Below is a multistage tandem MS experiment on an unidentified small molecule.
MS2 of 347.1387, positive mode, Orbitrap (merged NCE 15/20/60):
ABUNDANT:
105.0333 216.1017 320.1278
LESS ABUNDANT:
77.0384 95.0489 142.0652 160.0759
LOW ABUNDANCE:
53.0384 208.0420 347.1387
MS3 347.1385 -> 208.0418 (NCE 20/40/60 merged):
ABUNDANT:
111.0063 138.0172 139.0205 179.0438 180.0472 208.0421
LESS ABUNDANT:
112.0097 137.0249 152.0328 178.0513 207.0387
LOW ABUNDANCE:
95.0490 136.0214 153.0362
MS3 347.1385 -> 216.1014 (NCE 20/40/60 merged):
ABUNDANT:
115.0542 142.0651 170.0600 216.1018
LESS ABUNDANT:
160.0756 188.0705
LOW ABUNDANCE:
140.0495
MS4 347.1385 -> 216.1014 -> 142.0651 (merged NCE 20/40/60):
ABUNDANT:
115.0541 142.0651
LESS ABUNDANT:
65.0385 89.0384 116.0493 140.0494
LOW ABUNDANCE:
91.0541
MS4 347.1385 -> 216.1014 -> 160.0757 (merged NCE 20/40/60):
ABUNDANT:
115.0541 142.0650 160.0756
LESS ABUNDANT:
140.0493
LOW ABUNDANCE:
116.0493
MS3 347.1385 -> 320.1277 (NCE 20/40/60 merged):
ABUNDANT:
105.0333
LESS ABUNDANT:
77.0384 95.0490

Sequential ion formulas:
C21H19N2O3+ -(C8H5NO)-> C13H14NO2+ -(C3H6O2)-> C10H8N+
C21H19N2O3+ -(C8H5NO)-> C13H14NO2+ -(C3H4O)-> C10H10NO+
C21H19N2O3+ -(CHN)-> C20H18NO3+
adduct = [M+H]+
formula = C21H18N2O3
smiles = CCOC(=O)CC1(C#N)c2ccccc2C=CN1C(=O)c1ccccc1
name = ethyl(2-benzoyl-1-cyano-1,2-dihydro-1-isoquinolinyl)acetate
